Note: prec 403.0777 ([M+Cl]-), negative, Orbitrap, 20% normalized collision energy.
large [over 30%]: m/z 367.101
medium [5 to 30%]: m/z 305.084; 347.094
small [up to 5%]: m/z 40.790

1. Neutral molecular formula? C19H14F2N4O2
2. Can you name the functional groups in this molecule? amide, benzene ring, indole, aryl fluoride
3. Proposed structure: Cc1nnc(-c2cc3ccccc3n2CC(=O)Nc2ccc(F)cc2F)o1
